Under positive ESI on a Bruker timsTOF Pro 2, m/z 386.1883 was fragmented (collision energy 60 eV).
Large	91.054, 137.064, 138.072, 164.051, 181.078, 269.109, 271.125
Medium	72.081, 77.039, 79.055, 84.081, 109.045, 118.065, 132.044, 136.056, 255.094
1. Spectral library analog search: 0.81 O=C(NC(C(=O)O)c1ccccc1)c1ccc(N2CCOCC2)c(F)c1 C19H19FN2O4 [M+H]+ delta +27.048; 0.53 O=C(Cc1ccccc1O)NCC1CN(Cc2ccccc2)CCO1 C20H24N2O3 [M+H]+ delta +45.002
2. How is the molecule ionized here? [M+H]+
3. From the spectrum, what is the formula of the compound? C21H24FN3O3
4. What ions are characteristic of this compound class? 109.045 = fluorobenzyl, 91.054 = benzyl/tropylium
5. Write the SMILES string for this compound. CCN1CCN(c2ccc(C(=O)NC(C(=O)O)c3ccccc3)cc2F)CC1
